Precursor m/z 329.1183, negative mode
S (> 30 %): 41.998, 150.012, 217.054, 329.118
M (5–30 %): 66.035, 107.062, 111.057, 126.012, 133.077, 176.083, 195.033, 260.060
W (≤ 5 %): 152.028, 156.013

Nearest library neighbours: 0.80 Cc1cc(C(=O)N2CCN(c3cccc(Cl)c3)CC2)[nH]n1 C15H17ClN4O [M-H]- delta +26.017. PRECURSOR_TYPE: [M-H]-. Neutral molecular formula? C17H19ClN4O. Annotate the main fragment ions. 260.060 C13H11ClN3O-, 195.033 C9H8ClN2O-, 176.083 C9H10N3O-, 150.012 C8H5ClN-, 111.057 C5H7N2O-, 107.062 C6H7N2-, 66.035 C4H4N-, 41.998 CNO-. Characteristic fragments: 41.998 = cyanate. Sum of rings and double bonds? 10. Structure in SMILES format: O=C(c1cc(C2CC2)[nH]n1)N1CCN(c2ccc(Cl)cc2)CC1. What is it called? 1-(4-CHLOROPHENYL)-4-(3-CYCLOPROPYL-1H-PYRAZOLE-5-CARBONYL)PIPERAZINE. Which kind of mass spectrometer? Orbitrap ID-X. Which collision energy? NCE 30%.
